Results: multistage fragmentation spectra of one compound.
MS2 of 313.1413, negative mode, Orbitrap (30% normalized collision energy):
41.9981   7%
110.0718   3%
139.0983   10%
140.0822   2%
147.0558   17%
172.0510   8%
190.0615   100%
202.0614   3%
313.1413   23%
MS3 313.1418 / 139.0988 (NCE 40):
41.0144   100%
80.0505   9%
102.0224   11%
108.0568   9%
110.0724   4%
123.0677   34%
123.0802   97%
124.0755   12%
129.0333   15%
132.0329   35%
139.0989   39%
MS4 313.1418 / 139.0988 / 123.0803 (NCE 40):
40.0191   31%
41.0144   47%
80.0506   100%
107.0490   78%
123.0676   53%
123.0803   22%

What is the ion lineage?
C15H17N6O2-, minus C9H6N2O2 gives C6H11N4-, minus H2N gives C6H9N3-
Name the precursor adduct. [M-H]-. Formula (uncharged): C15H18N6O2. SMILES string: CC(C)c1n[nH]c(CNC(=O)c2ccc3[nH]c(=O)n(C)c3c2)n1.
